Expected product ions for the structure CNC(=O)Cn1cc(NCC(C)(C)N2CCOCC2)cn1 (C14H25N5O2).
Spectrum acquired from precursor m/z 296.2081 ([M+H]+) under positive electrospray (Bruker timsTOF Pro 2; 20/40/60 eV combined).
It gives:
#mass/charge | intensity % | assignment
96.0559 | 6 | C4H6N3+
108.0574 | 7 | C5H6N3+
125.0824 | 4 | C5H9N4+
135.0824 | 4 | 
142.1229 | 15 | C8H16NO+
150.1029 | 16 | C8H12N3+
209.1401 | 100 | C10H17N4O+
296.2085 | 6 | C14H26N5O2+
Ion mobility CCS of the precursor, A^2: 166.4
